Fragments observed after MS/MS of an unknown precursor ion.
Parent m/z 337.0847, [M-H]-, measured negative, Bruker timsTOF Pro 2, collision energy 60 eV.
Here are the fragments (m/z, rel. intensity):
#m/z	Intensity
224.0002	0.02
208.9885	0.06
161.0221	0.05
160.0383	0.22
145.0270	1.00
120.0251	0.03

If [M-H]- is correct, the neutral compound is 337.0847 + 1.0073 = 338.0920 Da.
Entry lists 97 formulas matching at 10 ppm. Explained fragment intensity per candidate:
C11H12ClFN10 +0.2 ppm, 100%
C15H15FN2O6 +1.7 ppm, 100%
C13H17F3N2O3S +2.3 ppm, 100%
C11H14N8O3S +3.0 ppm, 100%
NOTE: C13H17F3N2O3S and C11H12ClFN10 tie on coverage -> reporting C13H17F3N2O3S (+2.3 ppm, RDBE 5)
Fragment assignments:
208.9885 C7H4F3O2S-, loss of C6H12N2O
145.0270 C7H4F3-, loss of C6H12N2O3S
Name: 3-methyl-2-[3-(trifluoromethyl)benzenesulfonamido]pentanamide; Formula: C13H17F3N2O3S; SMILES: CCC(C)C(NS(=O)(=O)c1cccc(C(F)(F)F)c1)C(N)=O
